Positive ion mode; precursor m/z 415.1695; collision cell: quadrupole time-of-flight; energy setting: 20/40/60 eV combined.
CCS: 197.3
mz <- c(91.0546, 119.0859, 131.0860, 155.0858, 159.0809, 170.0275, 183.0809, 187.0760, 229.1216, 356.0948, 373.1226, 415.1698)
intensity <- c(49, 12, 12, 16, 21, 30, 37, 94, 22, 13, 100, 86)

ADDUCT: [M+H]+
FORMULA: C22H26N2O4S
DIAGNOSTIC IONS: 91.0546 = benzyl/tropylium
GROUPS: amide, sulfonamide, benzene ring
SMILES: CC(C)c1ccc2c(c1)C1(CCO2)CC1C(=O)NCc1cccc(S(N)(=O)=O)c1
